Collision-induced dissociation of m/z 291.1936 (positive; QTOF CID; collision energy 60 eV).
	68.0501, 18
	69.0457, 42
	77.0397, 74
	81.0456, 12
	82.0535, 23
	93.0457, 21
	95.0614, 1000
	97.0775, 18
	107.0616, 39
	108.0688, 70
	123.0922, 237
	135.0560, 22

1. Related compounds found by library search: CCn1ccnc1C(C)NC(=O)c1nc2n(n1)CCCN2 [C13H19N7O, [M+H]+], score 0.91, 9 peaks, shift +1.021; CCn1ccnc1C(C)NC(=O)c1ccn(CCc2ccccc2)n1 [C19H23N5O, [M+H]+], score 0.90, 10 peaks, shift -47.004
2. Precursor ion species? [M+H]+
3. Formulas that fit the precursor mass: C14H22N6O (+2.8 ppm), C14H30N2S2 (+4.4 ppm), C18H26O3 (-6.4 ppm); 13 CHNOPSFCl formulas within 10 ppm
4. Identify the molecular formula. C14H22N6O
5. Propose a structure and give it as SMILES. CCn1ccnc1C(C)NC(=O)c1cc(C(C)(C)N)n[nH]1
